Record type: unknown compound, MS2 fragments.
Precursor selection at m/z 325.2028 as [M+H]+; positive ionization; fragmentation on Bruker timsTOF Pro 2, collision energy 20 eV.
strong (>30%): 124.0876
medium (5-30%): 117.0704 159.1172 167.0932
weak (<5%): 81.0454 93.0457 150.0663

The [M+H]+ assignment implies a neutral mass of 325.2028 - 1.0073 = 324.1955 Da.
A 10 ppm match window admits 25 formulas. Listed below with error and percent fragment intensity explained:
C19H24N4O +1.6 ppm, 100%
C16H25FN4O2 -1.9 ppm, 100%
C16H28N4OS -8.8 ppm, 100%
Tied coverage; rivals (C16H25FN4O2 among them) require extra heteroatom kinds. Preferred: C19H24N4O, +1.6 ppm, RDBE 10.
The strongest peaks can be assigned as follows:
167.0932 C7H11N4O+, loss of C12H14
159.1172 C12H15+, loss of C7H10N4O
124.0876 C6H10N3+, loss of C13H15NO
117.0704 C9H9+, loss of C10H16N4O
Which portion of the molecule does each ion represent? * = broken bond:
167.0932 *NC(=O)N(C)Cc1cnccn1
159.1172 *C1c2ccccc2CCCC1C
124.0876 *N(C)Cc1cnccn1
117.0704 *CCCc1ccccc1*
What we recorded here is 1-methyl-3-{6-methyl-6,7,8,9-tetrahydro-5H-benzo[7]annulen-5-yl}-1-[(pyrazin-2-yl)methyl]urea, with formula C19H24N4O and SMILES c1cnc(CN(C)C(=O)NC2c3ccccc3CCCC2C)cn1.
